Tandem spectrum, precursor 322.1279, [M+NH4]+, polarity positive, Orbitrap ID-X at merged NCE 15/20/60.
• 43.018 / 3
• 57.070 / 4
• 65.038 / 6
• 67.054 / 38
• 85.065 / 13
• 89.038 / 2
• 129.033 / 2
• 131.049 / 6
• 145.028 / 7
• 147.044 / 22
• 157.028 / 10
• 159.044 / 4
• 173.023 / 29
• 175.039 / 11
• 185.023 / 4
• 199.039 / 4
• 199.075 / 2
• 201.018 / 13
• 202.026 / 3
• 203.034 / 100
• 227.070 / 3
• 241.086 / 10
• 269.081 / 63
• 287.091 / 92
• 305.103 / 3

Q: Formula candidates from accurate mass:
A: C8H20N2O8S (+0.1 ppm), C9H19ClF2N4OS (+1.5 ppm), C16H16O6 (-2.0 ppm), C12H12F4N4O (-2.1 ppm); 26 CHNOPSFCl formulas within 5 ppm
Q: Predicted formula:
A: C16H16O6
Q: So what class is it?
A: Phenylpropanoids and polyketides > Coumarins and derivatives > Furanocoumarins
Q: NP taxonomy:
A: Shikimates and Phenylpropanoids; Coumarins; Furocoumarins
Q: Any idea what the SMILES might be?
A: CC(C)(O)C(O)COc1c2occc2cc2ccc(=O)oc12
Q: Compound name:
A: Heraclenol
